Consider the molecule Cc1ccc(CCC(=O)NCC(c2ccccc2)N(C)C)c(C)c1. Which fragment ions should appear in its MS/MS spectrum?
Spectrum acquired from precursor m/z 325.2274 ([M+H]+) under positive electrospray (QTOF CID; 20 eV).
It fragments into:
119.0861 (9)
120.0812 (81)
133.1014 (2)
161.0968 (2)
280.1699 (100)
325.2277 (13)
Ion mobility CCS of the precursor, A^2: 177.8
